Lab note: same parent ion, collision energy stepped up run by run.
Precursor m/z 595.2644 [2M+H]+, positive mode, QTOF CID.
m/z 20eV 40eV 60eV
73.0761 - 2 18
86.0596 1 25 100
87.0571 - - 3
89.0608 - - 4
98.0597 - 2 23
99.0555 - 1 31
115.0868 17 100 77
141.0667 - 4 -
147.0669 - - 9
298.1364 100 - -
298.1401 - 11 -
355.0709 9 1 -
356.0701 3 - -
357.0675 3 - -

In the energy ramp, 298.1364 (C14H18F2N3O2+) starts as the base peak and 86.0596 (C4H8NO+) ends as it.
Question: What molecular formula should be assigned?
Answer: C14H17F2N3O2
Question: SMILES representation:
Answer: C(CNC(=O)N1CCNC(=O)CC1)c1cc(F)ccc1F
Question: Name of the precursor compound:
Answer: N-[2-(2,5-difluorophenyl)ethyl]-5-oxo-1,4-diazepane-1-carboxamide
